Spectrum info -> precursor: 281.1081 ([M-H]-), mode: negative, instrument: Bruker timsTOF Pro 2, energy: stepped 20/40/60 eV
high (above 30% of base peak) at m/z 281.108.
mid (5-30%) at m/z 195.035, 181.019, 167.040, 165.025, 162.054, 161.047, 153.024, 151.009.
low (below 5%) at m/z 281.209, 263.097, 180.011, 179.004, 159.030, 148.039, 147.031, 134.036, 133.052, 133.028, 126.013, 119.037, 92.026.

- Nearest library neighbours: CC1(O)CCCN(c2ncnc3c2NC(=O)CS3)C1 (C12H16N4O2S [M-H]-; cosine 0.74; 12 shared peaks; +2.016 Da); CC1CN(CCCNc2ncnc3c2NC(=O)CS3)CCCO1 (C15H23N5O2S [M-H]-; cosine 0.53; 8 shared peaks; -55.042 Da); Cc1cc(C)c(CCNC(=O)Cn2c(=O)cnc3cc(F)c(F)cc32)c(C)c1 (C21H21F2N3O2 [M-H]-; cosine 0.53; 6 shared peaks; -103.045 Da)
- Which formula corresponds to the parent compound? C12H18N4O2S
- Interpreted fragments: 195.035 C7H7N4OS-; 167.040 C6H7N4S-; 151.009 C5H3N4S-
- Loss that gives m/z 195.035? C5H10O
- Structure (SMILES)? CCC(O)(CC)CNc1ncnc2c1NC(=O)CS2
